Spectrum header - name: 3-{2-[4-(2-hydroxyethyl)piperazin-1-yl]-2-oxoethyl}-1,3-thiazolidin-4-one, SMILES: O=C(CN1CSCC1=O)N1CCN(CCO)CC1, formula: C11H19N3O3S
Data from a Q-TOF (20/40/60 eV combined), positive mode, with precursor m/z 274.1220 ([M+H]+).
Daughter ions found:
BEGIN PEAKS
70.0655 (3)
84.0684 (7)
88.0219 (65)
88.0763 (5)
113.1088 (4)
116.0174 (42)
129.1031 (13)
131.1188 (65)
144.0123 (23)
200.1396 (5)
231.0801 (4)
274.1222 (100)
END PEAKS
